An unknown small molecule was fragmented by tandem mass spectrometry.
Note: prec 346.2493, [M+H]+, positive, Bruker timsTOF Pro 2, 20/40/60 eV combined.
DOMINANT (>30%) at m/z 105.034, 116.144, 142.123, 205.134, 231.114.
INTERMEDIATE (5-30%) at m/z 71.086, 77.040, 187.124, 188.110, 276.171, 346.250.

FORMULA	C20H31N3O2
SMILES	CCN(C(=O)NC1CCN(C(=O)c2ccccc2)CC1)C(C)C(C)C
NAME	1-(1-benzoylpiperidin-4-yl)-3-ethyl-3-(3-methylbutan-2-yl)urea
